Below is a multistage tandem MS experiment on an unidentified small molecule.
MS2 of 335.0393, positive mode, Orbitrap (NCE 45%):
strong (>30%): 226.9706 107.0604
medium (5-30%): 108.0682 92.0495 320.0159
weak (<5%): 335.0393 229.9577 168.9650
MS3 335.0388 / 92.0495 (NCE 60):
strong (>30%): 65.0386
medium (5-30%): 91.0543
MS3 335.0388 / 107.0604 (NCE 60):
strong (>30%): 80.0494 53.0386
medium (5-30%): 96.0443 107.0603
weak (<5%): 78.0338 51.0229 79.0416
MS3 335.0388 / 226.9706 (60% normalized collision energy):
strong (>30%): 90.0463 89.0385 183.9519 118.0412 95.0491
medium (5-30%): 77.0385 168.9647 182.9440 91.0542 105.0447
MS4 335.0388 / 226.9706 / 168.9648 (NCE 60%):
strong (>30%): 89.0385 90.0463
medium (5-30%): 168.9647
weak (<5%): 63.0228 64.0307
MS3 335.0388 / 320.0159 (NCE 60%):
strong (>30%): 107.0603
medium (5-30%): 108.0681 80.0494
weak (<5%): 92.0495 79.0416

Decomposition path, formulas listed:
C15H16BrN2O2+, minus C9H10BrNO2 gives C6H6N+
C15H16BrN2O2+, minus C9H9BrO2 gives C6H7N2+
C15H16BrN2O2+, minus C6H8N2 gives C9H8BrO2+, minus C2H2O2 gives C7H6Br+
C15H16BrN2O2+, minus CH3 gives C14H13BrN2O2+
adduct	[M+H]+
formula	C15H15BrN2O2
smiles	COc1c(C)cc(Br)cc1C(=O)NCc1cccnc1
